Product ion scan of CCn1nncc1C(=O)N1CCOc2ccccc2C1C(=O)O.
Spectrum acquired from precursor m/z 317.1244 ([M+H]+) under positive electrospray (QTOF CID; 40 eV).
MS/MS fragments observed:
major (> 30 %): 148.077 [C9H10NO+]
moderate (5–30 %): 96.020 [C3H2N3O+] 111.056 121.066 [C8H9O+] 131.050 [C9H7O+] 139.062 [C5H7N4O+] 146.061 [C9H8NO+] 243.089 [C12H11N4O2+]
Ion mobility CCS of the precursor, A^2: 170.4
